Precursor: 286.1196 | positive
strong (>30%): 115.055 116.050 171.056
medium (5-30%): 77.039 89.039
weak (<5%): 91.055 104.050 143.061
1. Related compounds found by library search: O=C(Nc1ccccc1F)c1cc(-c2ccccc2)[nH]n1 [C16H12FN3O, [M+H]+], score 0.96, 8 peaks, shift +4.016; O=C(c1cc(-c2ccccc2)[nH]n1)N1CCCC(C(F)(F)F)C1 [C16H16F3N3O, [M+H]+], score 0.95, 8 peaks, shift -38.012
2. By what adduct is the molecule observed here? [M+H]+
3. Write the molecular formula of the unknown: C15H15N3O3
4. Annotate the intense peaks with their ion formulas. 171.056 C10H7N2O+, 77.039 C6H5+
5. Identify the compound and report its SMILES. O=C(O)C1CCN(C(=O)c2cc(-c3ccccc3)[nH]n2)C1
6. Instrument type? Bruker timsTOF Pro 2
7. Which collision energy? 60 eV
